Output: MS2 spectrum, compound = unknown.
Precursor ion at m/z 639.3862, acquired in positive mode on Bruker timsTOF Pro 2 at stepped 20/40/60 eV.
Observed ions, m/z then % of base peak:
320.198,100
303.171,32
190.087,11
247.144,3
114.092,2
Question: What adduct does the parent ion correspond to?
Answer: [2M+H]+
Question: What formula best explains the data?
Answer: C17H25N3O3
Question: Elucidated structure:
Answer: CCCNC(=O)c1cccc(C(=O)N2CCCOC(CN)C2)c1
